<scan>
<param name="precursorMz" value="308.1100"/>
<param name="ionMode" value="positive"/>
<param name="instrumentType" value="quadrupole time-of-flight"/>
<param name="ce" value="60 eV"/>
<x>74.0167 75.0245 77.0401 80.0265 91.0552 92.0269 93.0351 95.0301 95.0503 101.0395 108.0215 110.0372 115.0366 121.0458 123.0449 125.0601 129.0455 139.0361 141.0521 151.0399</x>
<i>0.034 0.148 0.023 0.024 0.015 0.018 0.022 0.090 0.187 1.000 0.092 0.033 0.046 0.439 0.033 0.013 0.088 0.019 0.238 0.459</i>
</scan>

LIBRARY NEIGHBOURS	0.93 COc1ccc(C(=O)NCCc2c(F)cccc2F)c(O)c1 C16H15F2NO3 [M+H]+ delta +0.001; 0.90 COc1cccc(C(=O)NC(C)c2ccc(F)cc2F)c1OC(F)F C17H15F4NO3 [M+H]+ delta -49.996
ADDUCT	[M+H]+
FORMULA	C16H15F2NO3
GROUPS	amide, phenol, methoxy, benzene ring, aryl fluoride
SMILES	COc1ccc(C(=O)NC(C)c2ccc(F)cc2F)c(O)c1
